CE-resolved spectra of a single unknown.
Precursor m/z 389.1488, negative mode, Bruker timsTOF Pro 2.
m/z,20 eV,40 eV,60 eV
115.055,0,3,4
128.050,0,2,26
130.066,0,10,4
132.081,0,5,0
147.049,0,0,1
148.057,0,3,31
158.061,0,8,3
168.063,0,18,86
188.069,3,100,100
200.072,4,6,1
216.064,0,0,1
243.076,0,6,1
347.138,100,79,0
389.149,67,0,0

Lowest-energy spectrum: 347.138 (C19H18F3N2O-) on top. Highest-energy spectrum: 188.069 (C9H9F3N-) on top.
Adduct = [M-H]-
Fragments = 347.138 C19H18F3N2O-, 188.069 C9H9F3N-, 168.063 C9H8F2N-, 148.057 C9H7FN-, 128.050 C9H6N-
Formula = C21H21F3N2O2
Smiles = CC(=O)N1Cc2ccccc2CC1C(=O)Nc1cccc(CCC(F)(F)F)c1
Name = 2-acetyl-N-[3-(3,3,3-trifluoropropyl)phenyl]-1,2,3,4-tetrahydroisoquinoline-3-carboxamide
